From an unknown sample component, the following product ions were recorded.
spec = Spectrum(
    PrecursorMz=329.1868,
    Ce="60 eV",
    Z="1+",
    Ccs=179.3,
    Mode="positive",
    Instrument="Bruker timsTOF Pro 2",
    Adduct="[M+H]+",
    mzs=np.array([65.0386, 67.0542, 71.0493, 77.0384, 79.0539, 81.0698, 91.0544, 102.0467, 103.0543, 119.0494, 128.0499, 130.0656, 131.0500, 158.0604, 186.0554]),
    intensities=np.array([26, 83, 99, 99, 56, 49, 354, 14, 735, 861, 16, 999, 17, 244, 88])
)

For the [M+H]+ case the neutral comes to 329.1868 - 1.0073 = 328.1795 Da.
Considering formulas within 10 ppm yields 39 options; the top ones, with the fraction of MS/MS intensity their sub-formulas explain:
C12H24N8OS +0.4 ppm, 89%
C19H24N2O3 +2.5 ppm, 98%
C13H25N6O2P +5.7 ppm, 89%
C12H21FN8O2 +7.2 ppm, 90%
C14H22F2N6O -8.5 ppm, 90%
In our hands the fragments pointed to C19H24N2O3: +2.5 ppm, RDBE 9.
Going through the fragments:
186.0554 C11H8NO2+, loss of C8H17NO
158.0604 C10H8NO+, loss of C9H17NO2
130.0656 C9H8N+, loss of C10H17NO3
91.0544 C7H7+, loss of C12H18N2O3
81.0698 C6H9+, loss of C13H16N2O3
79.0539 C6H7+, loss of C13H18N2O3
77.0384 C6H5+, loss of C13H20N2O3; phenyl
71.0493 C4H7O+, loss of C15H18N2O2
67.0542 C5H7+, loss of C14H18N2O3
Substructures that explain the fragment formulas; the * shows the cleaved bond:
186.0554 *C(=O)c1ncoc1-c1ccc(C)cc1
158.0604 *c1ncoc1-c1ccc(C)cc1
91.0544 *c1ccc(C)cc1
79.0539 *c1ccc(*)cc1
Annotation: c1cc(C)ccc1-c1ocnc1C(=O)NC(C)CCC1CCCO1, C19H24N2O3
